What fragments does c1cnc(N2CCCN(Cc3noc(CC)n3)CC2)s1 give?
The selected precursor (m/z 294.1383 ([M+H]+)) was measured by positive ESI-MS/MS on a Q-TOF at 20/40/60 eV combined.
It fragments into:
strong (>30%): 141.0484 153.0486 196.0909 294.1389
medium (5-30%): 70.0654 113.0170 127.0325 151.0326
CCS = 162.9
